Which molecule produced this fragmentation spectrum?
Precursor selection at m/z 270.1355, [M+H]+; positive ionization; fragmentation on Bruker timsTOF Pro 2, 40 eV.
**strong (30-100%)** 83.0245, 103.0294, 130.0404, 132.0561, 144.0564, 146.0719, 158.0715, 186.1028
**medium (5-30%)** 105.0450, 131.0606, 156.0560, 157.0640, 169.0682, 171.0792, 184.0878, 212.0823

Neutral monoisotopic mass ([M+H]+): 270.1355 - 1.0073 = 269.1282 Da
10 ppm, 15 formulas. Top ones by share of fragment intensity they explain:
C6H17ClFN9 +1.0 ppm, 28%
C14H15N5O +2.1 ppm, 98%
C11H16FN5O2 -2.2 ppm, 44%
C12H20N3O2P -4.1 ppm, 40%
The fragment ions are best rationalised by C14H15N5O (delta +2.1 ppm, RDBE 10).
Formulas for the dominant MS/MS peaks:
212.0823 C12H10N3O+, loss of C2H6N2
186.1028 C11H12N3+, loss of C3H4N2O
158.0715 C9H8N3+, loss of C5H8N2O
146.0719 C8H8N3+, loss of C6H8N2O
144.0564 C8H6N3+, loss of C6H10N2O
132.0561 C7H6N3+, loss of C7H10N2O
130.0404 C7H4N3+, loss of C7H12N2O
103.0294 C6H3N2+, loss of C8H13N3O
83.0245 C3H3N2O+, loss of C11H13N3
Everything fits 5-[3-(3-methyl-1,2,4-oxadiazol-5-yl)piperidin-1-yl]pyridine-2-carbonitrile, C14H15N5O, SMILES Cc1noc(C2CCCN(c3ccc(C#N)nc3)C2)n1.
